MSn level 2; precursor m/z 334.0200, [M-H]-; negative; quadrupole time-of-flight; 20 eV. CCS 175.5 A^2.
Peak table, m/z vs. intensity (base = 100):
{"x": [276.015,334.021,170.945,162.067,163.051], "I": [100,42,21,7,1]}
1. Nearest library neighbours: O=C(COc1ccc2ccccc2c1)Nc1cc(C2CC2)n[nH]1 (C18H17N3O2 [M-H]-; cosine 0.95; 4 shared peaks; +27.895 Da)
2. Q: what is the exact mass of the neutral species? 335.0269
3. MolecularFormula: C14H14BrN3O2
4. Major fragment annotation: 276.015 C12H11BrN3-; 170.945 C6H4BrO-; 162.067 C8H8N3O-
5. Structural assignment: C1CC1c1cc(NC(=O)COc2ccc(Br)cc2)[nH]n1
